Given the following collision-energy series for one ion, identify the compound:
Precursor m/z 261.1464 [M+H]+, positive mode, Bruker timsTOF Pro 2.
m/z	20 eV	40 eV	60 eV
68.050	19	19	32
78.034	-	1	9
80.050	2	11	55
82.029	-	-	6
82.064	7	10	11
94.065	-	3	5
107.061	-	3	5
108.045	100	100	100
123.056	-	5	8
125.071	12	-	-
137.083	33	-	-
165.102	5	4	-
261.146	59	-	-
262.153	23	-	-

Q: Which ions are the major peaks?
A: 137.083 C6H9N4+, 125.071 C6H9N2O+, 108.045 C6H6NO+, 82.064 C5H8N+, 80.050 C5H6N+, 68.050 C4H6N+
Q: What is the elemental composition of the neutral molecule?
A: C12H16N6O
Q: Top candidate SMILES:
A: Cn1cccc1C(=O)NC1CNCC1n1ccnn1
